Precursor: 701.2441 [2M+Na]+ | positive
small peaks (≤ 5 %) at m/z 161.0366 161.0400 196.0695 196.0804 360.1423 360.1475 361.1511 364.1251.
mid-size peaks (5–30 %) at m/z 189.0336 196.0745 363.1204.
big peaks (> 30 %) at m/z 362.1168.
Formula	C20H18FNO3
Fragments	362.1168 C20H18FNNaO3+
Smiles	Cc1cc(C(NC(=O)C2C3Cc4ccccc4C32)C(=O)O)ccc1F
Instrument	Bruker timsTOF Pro 2
Collision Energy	40 eV
Ccs	274.4
